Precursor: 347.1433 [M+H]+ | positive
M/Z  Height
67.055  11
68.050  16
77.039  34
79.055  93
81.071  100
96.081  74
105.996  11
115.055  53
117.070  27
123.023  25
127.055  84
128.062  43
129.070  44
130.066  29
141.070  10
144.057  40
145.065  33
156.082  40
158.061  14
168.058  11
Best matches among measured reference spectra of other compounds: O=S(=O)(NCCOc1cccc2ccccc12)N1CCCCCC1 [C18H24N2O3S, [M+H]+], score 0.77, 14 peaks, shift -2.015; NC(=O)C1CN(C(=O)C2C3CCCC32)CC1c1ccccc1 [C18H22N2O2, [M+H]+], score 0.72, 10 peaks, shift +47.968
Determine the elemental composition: C18H22N2O3S
Major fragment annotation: 127.055 C10H7+; 81.071 C6H9+; 79.055 C6H7+
Please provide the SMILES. O=S(=O)(NCCOc1cccc2ccccc12)N1CC2CCC1C2
Instrument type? Bruker timsTOF Pro 2
Which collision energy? 60 eV
CCS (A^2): 172.0
